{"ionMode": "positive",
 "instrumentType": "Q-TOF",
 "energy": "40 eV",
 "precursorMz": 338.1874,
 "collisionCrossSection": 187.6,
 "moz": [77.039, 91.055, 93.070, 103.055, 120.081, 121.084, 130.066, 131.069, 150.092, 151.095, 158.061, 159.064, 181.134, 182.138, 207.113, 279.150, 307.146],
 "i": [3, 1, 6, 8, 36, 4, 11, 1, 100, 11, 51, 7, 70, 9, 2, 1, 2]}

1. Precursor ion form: [M+H]+
2. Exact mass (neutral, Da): 337.1790
3. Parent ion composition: C20H24N3O2+
4. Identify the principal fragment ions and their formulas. 181.134 C10H17N2O+, 158.061 C10H8NO+, 150.092 C9H12NO+, 130.066 C9H8N+, 120.081 C8H10N+
5. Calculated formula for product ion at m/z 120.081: C8H10N+
6. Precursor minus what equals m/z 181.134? C10H7NO
7. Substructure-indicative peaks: 77.039 = phenyl
8. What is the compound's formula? C20H23N3O2
9. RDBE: 11
10. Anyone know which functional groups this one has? amide, methoxy, benzene ring, pyridine, indole
11. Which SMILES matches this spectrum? COc1c(C)cnc(CN(C)C(=O)c2cc3ccc(C)cc3[nH]2)c1C
